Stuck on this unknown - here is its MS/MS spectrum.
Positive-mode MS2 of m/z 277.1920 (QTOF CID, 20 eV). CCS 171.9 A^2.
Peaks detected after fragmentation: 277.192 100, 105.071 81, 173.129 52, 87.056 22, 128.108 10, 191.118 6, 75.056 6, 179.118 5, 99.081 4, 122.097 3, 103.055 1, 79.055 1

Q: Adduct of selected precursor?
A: [M+H]+
Q: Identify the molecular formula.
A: C16H24N2O2
Q: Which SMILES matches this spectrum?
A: CC(NC(=O)CNC(C)C1CCOC1)c1ccccc1
Q: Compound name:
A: 2-{[1-(oxolan-3-yl)ethyl]amino}-N-(1-phenylethyl)acetamide
